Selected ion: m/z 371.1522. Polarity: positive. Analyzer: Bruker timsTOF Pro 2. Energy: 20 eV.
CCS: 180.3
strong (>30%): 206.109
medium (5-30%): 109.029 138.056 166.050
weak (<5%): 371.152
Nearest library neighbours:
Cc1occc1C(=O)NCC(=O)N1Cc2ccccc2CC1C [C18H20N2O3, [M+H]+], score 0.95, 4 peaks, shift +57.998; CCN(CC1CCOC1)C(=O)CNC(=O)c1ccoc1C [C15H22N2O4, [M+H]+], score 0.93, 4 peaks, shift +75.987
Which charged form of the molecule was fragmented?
[M+H]+
What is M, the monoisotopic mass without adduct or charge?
370.1441
Elemental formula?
C19H19FN4O3
DBE:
12
What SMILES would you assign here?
Cc1occc1C(=O)NCC(=O)N1CCN(c2cccc(F)c2C#N)CC1
